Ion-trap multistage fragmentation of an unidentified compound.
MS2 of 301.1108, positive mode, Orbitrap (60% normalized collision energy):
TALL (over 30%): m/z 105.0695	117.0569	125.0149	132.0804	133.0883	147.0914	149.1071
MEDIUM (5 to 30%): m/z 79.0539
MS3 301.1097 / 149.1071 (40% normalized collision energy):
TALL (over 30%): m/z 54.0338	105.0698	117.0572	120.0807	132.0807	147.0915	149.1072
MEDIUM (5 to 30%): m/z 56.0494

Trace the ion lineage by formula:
C17H18ClN2O+, minus C8H5ClO gives C9H13N2+
Which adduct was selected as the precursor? [M+H]+. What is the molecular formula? C17H17ClN2O. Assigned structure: O=C(Cc1ccc(Cl)cc1)NCc1cncc(C2CC2)c1.
